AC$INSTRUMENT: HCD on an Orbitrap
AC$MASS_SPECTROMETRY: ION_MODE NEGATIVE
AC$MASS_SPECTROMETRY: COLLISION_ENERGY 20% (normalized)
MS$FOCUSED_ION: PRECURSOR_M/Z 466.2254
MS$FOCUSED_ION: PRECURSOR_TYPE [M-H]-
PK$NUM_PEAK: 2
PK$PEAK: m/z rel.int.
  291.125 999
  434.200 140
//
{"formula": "C28H29N5O2", "fragments": "434.200 C27H24N5O-, 291.125 C17H15N4O-", "neutral_losses": "CH4O (methanol) to 434.200", "smiles": "COc1nc2c(c(C)nn2-c2ccccc2)c(C)c1CCC(=O)NCCc1c[nH]c2ccccc12", "name": "N-[2-(1H-INDOL-3-YL)ETHYL]-3-{6-METHOXY-3,4-DIMETHYL-1-PHENYL-1H-PYRAZOLO[3,4-B]PYRIDIN-5-YL}PROPANAMIDE"}
